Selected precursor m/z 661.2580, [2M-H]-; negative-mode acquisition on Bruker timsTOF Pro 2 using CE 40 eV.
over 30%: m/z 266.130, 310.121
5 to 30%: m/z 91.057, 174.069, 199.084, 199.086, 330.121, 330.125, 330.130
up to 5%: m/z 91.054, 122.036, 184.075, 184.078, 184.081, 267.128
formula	C17H18FN3O3
smiles	Cn1ncc(C(=O)O)c1C(=O)N1CC(F)C(Cc2ccccc2)C1
